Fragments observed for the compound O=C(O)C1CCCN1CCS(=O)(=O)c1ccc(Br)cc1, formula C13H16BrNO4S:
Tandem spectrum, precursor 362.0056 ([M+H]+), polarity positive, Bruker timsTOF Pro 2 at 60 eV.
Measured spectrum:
96.0812; 100
82.0652; 21
100.0765; 20
97.0886; 18
70.0656; 15
154.9492; 13
68.0495; 8
69.0584; 6
94.0660; 3
114.0537; 3
80.0495; 3
128.0696; 2
